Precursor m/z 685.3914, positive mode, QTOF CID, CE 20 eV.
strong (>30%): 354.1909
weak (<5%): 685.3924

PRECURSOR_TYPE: [2M+Na]+. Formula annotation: C17H25N5O2.
